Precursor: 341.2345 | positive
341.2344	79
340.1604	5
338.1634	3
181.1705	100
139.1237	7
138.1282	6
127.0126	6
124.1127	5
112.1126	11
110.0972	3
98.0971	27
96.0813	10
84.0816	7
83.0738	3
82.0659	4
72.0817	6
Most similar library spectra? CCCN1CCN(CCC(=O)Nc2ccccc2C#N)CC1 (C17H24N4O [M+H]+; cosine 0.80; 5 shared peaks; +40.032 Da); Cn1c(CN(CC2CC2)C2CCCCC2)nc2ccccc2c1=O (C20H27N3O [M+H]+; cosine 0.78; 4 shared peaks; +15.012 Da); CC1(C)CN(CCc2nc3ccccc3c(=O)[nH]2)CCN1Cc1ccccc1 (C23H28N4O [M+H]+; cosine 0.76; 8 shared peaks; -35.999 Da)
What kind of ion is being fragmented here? [M+H]+
Candidate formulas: C20H28N4O (+2.7 ppm), C16H33FO6 (+3.3 ppm), C15H28F4N4 (+6.5 ppm), C13H25FN10 (+7.2 ppm); 20 CHNOPSFCl formulas within 10 ppm
Determine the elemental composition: C20H28N4O
Ion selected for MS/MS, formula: C20H29N4O+
Determine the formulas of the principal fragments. 181.1705 C11H21N2+, 139.1237 C8H15N2+, 138.1282 C9H16N+, 112.1126 C7H14N+, 98.0971 C6H12N+, 96.0813 C6H10N+, 84.0816 C5H10N+, 72.0817 C4H10N+
Can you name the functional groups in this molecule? tertiary amine; benzene ring; pyrimidine
Canonical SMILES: CC1CN(Cc2nc3ccccc3c(=O)n2C)CCN(C2CCC2)C1
Instrument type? Bruker timsTOF Pro 2
Collision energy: 20/40/60 eV combined
Collision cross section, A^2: 181.5
